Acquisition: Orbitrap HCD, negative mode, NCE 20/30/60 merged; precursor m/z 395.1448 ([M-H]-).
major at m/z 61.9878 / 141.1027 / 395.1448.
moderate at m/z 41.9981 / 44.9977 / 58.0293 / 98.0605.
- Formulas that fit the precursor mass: C17H19F3N6O2 (-0.2 ppm), C18H27ClF2O5 (+1.4 ppm), C17H27F2O6P (+1.9 ppm); 70 CHNOPSFCl formulas within 5 ppm
- What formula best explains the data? C17H19F3N6O2
- Main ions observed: 141.1027 C7H13N2O-; 98.0605 C5H8NO-; 58.0293 C2H4NO-; 41.9981 CNO-
- Molecular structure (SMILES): CC(=O)N1CCN(C(=O)Nc2ccn(-c3ncccc3C(F)(F)F)n2)C(C)C1
